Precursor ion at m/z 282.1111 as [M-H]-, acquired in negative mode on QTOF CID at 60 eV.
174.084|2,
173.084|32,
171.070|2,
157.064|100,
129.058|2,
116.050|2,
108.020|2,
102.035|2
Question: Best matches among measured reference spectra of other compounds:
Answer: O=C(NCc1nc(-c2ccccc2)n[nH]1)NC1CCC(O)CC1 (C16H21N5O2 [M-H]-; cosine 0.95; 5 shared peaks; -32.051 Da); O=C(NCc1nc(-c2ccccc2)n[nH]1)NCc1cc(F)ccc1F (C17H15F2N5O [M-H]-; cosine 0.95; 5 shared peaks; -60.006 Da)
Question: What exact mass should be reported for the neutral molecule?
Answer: 283.1182
Question: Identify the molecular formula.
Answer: C13H13N7O
Question: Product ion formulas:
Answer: 173.084 C9H9N4-
Question: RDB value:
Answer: 11
Question: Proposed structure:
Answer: O=C(NCc1nc(-c2ccccc2)n[nH]1)Nc1cn[nH]c1
